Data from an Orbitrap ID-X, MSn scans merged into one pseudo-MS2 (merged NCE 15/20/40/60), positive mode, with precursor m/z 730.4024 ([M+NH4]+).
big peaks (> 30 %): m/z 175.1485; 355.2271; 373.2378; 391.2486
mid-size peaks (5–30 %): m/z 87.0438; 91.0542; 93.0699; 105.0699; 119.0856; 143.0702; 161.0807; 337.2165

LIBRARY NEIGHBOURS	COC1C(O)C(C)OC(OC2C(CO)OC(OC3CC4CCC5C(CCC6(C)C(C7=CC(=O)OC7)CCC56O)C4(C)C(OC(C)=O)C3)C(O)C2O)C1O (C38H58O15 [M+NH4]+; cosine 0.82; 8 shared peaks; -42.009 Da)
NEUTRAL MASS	712.3670
FORMULA	C36H56O14
FRAGMENTS	391.2486 C23H35O5+, 373.2378 C23H33O4+, 355.2271 C23H31O3+, 337.2165 C23H29O2+, 175.1485 C13H19+, 161.0807 C7H13O4+, 105.0699 C8H9+, 87.0438 C4H7O2+
CLASS	Steroids and steroid derivatives / Steroid lactones
NP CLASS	Terpenoids; Steroids
NAME	Acobioside a
SMILES	COC1C(O)C(OC2CC(O)C3(C)C(CCC4C3CCC3(C)C(C5=CC(=O)OC5)CCC43O)C2)OC(C)C1OC1OC(CO)C(O)C(O)C1O
REPORTED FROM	Acokanthera oblongifolia
